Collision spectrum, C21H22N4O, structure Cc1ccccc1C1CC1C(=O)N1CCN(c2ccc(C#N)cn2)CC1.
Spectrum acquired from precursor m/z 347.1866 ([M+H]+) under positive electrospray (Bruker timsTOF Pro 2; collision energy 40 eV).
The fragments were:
intense (over 30%): 131.086 [C10H11+],141.070 [C11H9+],144.057 [C8H6N3+],146.072 [C8H8N3+],159.081 [C11H11O+]
moderate (5 to 30%): 91.055 [C7H7+],115.055 [C9H7+],116.062 [C9H8+],129.070 [C10H9+],169.077,189.114 [C10H13N4+]
faint (up to 5%): 172.087 [C10H10N3+]
